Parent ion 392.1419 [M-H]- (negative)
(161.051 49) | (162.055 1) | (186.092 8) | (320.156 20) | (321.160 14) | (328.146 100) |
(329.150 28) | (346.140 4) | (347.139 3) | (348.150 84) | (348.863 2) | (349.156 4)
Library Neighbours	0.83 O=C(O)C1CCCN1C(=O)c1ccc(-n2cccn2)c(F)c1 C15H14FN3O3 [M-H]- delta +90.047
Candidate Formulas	C22H20FN3O3 (+0.8 ppm), C18H26ClF2NO4 (-6.8 ppm), C10H17F6N9O (+8.0 ppm), C17H18F3N7O (-8.4 ppm); 122 CHNOPSFCl formulas within 10 ppm
Formula	C22H20FN3O3
Fragments	348.150 C21H19FN3O-; 328.146 C21H18N3O-; 320.156 C20H19FN3-; 186.092 C12H12NO-; 161.051 C9H6FN2-
Neutral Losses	CO2 (carbon dioxide) to 348.150
Groups	carboxylic acid; amide; benzene ring; piperidine; pyrazole; aryl fluoride
Smiles	c1ccccc1C1(C(=O)O)CCN(C(=O)c2ccc(-n3cccn3)c(F)c2)CC1
Name	1-[3-fluoro-4-(1H-pyrazol-1-yl)benzoyl]-4-phenylpiperidine-4-carboxylic acid
Instrument	Bruker timsTOF Pro 2
Collision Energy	20 eV
Ccs	228.2
